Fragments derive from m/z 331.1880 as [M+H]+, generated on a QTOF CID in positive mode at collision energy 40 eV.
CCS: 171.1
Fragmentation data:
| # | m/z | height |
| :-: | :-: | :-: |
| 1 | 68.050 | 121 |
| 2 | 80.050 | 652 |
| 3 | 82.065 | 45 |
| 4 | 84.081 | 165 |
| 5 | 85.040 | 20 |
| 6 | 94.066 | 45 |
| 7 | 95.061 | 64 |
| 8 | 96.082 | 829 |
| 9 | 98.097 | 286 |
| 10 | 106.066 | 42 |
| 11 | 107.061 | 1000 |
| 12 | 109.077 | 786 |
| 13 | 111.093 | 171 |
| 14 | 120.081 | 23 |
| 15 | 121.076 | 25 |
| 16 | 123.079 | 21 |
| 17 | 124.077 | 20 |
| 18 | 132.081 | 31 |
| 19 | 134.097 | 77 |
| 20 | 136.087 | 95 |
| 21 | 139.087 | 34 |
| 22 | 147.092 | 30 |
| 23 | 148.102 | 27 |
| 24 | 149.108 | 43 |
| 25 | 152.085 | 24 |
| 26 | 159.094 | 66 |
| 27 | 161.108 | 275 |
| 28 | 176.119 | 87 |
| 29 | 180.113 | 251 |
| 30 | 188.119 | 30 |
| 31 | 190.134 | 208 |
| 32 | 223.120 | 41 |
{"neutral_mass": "330.1804", "precursor_ion": "C16H23N6O2+", "fragments": "109.077 C6H9N2+; 107.061 C6H7N2+; 98.097 C6H12N+; 96.082 C6H10N+; 80.050 C5H6N+", "formula": "C16H22N6O2", "rdbe": "9", "groups": "lactam, secondary amine, pyrimidine", "smiles": "c1(CNC2CCCCN(Cc3nc(C)no3)C2=O)cnc(C)nc1", "name": "1-[(3-methyl-1,2,4-oxadiazol-5-yl)methyl]-3-{[(2-methylpyrimidin-5-yl)methyl]amino}azepan-2-one"}
